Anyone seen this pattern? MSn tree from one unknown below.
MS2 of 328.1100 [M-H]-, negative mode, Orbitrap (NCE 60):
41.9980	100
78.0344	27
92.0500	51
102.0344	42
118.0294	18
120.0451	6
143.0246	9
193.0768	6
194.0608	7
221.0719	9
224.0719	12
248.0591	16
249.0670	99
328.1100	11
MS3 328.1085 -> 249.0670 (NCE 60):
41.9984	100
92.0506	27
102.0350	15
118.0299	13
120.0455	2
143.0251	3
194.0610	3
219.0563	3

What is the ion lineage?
C20H14N3O2- -(C5H5N)-> C15H9N2O2-
formula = C20H15N3O2
smiles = c1ccncc1C(=O)Nc1ccc(N2Cc3ccccc3C2=O)cc1
